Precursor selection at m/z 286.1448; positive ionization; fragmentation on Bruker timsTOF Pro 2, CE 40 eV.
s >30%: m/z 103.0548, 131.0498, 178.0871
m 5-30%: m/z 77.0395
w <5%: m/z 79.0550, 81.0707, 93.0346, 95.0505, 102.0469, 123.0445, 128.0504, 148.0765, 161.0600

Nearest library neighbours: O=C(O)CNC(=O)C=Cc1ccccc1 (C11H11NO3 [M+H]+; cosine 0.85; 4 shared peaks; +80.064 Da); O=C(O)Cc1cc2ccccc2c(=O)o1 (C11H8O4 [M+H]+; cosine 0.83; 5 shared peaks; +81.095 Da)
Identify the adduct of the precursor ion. [M+H-H2O]+
Write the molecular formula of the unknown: C17H21NO4
Characteristic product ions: 77.0395 = phenyl
Which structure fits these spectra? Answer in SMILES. CC(O)(CC(=O)NC1(c2ccc3c(c2)OCO3)CC1)C1CC1
